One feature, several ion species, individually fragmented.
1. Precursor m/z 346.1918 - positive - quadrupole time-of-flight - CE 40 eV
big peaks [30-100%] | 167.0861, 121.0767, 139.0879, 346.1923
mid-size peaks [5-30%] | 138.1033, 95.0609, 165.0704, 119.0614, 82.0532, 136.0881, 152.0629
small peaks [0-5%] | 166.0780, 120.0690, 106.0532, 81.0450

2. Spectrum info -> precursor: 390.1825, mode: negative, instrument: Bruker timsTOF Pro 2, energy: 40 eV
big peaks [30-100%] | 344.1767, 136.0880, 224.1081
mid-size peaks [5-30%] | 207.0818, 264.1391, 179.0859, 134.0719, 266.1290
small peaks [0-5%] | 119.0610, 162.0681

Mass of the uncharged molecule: 345.1845 from 346.1918 as [M+H]+; 345.1843 from 390.1825 as [M+HCOO]-.
Q: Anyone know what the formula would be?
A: C22H23N3O
Q: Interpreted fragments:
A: from the [M+HCOO]- precursor, 344.1767 C22H22N3O-, 264.1391 C18H18NO-, 224.1081 C15H14NO-, 207.0818 C15H11O-, 136.0880 C7H10N3-
Q: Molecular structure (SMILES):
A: O=C(CC(c1ccccc1)c1ccccc1)NC1CCc2nccn2C1
Q: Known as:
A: N-{5H,6H,7H,8H-imidazo[1,2-a]pyridin-6-yl}-3,3-diphenylpropanamide
